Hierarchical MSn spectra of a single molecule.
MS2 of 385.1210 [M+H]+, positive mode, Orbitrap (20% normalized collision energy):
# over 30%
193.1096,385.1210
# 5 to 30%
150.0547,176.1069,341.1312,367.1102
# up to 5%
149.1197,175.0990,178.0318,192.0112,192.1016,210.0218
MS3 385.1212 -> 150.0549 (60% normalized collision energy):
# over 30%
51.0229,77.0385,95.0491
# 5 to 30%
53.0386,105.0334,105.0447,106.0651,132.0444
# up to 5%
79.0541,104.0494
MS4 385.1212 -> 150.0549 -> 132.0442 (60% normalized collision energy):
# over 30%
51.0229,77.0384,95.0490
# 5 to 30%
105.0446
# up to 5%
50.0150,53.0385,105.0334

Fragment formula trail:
C20H21N2O4S+ -(C12H13NO2S)-> C8H8NO2+ -(H2O)-> C8H6NO+
Question: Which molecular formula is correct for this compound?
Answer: C20H20N2O4S
Question: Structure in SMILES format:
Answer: CCCCN(c1ccccc1C(=O)O)S(=O)(=O)c1cccc2cccnc12
